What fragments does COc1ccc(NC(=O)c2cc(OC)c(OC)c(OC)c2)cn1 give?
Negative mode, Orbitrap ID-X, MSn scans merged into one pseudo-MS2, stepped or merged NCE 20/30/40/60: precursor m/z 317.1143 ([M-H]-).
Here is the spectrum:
- abundant (above 30% of base peak): 272.0437	287.0672 [C14H11N2O5-]	302.0907 [C15H14N2O5-]	317.1135 [C16H17N2O5-]
- less abundant (5-30%): 41.9983 [CNO-]	44.9980	120.0091 [C6H2NO2-]	135.0200 [C6H3N2O2-]	137.0243	200.0226	202.0144	228.0175	243.0409	271.0359	286.0594 [C14H10N2O5-]	301.0829 [C15H13N2O5-]
